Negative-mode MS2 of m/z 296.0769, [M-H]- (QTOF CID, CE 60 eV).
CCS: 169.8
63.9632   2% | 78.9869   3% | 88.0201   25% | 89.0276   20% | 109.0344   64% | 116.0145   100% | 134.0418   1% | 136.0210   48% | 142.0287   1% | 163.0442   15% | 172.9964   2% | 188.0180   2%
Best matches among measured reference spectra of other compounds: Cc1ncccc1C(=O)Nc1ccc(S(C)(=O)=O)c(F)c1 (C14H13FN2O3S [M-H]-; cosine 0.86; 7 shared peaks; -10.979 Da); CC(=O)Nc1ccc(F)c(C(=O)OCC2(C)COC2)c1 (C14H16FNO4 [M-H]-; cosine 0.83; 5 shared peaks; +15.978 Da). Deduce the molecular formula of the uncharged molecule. C14H16FNO3S. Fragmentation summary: 136.0210 C7H3FNO-; 116.0145 C7H2NO-; 89.0276 C6H3N-; 78.9869 CH3O2S-. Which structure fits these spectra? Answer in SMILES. O=C(Nc1ccc(S(C)(=O)=O)c(F)c1)C1CC=CCC1.
